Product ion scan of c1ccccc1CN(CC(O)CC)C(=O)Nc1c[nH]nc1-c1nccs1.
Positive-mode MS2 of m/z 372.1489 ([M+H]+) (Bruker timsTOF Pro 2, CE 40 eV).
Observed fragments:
{"peaks": {"91.055": [42, "C7H7+"], "137.017": 8, "167.039": [4, "C6H7N4S+"], "180.139": [9, "C11H18NO+"], "193.019": [100, "C7H5N4OS+"], "195.015": 5}}
CCS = 187.2
